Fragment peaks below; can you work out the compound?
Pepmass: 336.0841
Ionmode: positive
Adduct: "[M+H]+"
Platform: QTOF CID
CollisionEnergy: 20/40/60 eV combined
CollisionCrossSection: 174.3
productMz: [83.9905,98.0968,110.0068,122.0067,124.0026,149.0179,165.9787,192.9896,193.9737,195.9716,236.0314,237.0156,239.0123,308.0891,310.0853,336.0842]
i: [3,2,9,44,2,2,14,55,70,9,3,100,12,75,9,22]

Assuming [M+H]+, subtracting the adduct gives 336.0841 - 1.0073 = 335.0768 Da for the neutral.
Tolerance 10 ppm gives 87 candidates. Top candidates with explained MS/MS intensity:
C8H19Cl2N5O5 +1.5 ppm, 86%
C9H16F3N3O5S +1.6 ppm, 81%
C15H17N3O2S2 +1.8 ppm, 93%
C12H13ClF3N5O +2.2 ppm, 78%
C11H13F3N5O2P +2.8 ppm, 80%
Unlike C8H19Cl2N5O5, C15H17N3O2S2 can explain m/z 83.9905, namely as C3H2NS+.
Given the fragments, C15H17N3O2S2 is the most plausible formula (+1.8 ppm; RDBE 9).
Reading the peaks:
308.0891 C14H18N3OS2+, loss of carbon monoxide (CO)
237.0156 C10H9N2OS2+, loss of C5H9NO
236.0314 C10H10N3S2+, loss of C5H8O2
193.9737 C8H4NOS2+, loss of C7H14N2O
192.9896 C8H5N2S2+, loss of C7H13NO2
165.9787 C7H4NS2+, loss of C8H14N2O2
Assigned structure CC(C)C1C(=O)NCCN1C(=O)c1csc(-c2cccs2)n1; molecular formula C15H17N3O2S2.
